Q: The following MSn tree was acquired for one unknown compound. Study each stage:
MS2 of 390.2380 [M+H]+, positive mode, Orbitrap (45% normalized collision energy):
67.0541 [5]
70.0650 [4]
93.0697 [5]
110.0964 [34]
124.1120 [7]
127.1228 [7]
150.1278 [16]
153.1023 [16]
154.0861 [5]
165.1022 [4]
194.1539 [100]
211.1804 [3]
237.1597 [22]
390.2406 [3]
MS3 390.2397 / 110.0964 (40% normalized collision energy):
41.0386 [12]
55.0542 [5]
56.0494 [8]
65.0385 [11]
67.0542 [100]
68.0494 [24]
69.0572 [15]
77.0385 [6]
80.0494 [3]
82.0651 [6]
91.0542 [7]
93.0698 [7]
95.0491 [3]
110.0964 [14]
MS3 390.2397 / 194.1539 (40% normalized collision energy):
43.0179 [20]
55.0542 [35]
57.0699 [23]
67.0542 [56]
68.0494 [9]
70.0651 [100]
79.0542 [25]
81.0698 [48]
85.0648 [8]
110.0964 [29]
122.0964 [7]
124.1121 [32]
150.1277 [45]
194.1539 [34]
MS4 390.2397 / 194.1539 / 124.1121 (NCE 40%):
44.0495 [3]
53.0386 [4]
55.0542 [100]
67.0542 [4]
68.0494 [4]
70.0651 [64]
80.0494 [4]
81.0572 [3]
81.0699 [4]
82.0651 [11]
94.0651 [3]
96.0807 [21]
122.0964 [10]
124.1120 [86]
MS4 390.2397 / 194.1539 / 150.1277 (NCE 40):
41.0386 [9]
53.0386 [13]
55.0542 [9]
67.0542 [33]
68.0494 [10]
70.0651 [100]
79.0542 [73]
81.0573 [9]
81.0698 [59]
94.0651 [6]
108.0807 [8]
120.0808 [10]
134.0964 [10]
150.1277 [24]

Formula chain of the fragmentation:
C21H32N3O4+, minus C14H20N2O4 gives C7H12N+
C21H32N3O4+, minus C9H12N2O3 gives C12H20NO+, minus C4H6O gives C8H14N+
C21H32N3O4+, minus C9H12N2O3 gives C12H20NO+, minus C2H4O gives C10H16N+
What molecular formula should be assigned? C21H31N3O4. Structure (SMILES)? COc1cccc(NC(=O)NC2CC3CCC(C2)N3C2CCOCC2)c1OC.
